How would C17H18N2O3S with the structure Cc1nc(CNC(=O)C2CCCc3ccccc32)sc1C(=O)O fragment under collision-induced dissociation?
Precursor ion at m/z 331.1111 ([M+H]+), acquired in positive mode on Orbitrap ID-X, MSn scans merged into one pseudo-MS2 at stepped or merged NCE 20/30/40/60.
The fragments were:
65.038(16) (C5H5+); 91.054(73) (C7H7+); 115.054(9) (C9H7+); 116.062(9) (C9H8+); 131.085(100) (C10H11+); 156.011(23) (C6H6NO2S+); 173.038(28) (C6H9N2O2S+); 331.111(10) (C17H19N2O3S+)
